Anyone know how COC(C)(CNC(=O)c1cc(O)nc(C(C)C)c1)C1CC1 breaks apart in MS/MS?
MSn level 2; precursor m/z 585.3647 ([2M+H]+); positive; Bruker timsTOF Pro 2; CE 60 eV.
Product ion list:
81.071	6	C6H9+
136.077	15	C8H10NO+
164.072	100	C9H10NO2+
181.099	23
191.082	25	C10H11N2O2+
261.160	93	C15H21N2O2+
